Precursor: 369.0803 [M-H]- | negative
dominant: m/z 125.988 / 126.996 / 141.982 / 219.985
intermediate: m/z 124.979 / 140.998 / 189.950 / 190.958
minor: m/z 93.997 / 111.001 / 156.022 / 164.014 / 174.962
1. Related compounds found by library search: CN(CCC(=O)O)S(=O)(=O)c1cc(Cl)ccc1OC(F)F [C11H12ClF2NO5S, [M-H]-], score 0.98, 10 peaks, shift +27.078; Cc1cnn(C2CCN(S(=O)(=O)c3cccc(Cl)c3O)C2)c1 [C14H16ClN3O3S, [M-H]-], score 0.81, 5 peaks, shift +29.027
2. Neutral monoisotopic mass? 370.0866
3. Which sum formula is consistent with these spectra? C15H19ClN4O3S
4. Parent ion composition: C15H18ClN4O3S-
5. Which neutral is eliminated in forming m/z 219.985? C8H11N3
6. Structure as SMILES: CN(Cc1nnc[nH]1)S(=O)(=O)c1cc(Cl)ccc1OCCC1CC1
7. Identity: 5-chloro-2-(2-cyclopropylethoxy)-N-methyl-N-[(4H-1,2,4-triazol-3-yl)methyl]benzene-1-sulfonamide
8. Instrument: Bruker timsTOF Pro 2
9. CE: 60 eV
10. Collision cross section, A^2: 179.6
